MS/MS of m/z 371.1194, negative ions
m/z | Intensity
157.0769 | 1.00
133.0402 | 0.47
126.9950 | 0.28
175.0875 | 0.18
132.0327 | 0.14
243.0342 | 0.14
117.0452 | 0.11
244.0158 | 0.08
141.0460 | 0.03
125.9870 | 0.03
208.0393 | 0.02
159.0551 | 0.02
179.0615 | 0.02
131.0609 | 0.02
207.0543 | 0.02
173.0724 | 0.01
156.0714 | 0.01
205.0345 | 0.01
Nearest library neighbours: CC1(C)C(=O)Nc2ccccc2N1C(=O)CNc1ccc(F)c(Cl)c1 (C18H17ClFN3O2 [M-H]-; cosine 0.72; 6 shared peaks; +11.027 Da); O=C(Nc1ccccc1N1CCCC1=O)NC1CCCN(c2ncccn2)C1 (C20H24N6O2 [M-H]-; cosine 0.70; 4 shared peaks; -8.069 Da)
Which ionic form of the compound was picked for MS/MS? [M-H]-
Formula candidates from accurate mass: C17H22ClF5O (-3.4 ppm), C20H21ClN2O3 (+7.0 ppm), C15H26F2O4S2 (+7.0 ppm), C15H16N8O4 (-7.5 ppm), C14H22F2O9 (+9.4 ppm); 112 CHNOPSFCl formulas within 10 ppm
Provide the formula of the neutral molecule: C20H21ClN2O3
Annotated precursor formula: C20H20ClN2O3-
Product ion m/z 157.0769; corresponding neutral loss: C10H11ClO3
Give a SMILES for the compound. CC(C)Oc1ccc(Cl)cc1C(=O)N1CC(C)C(=O)Nc2ccccc21
Instrument: Bruker timsTOF Pro 2
Which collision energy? 60 eV
Collision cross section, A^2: 182.6
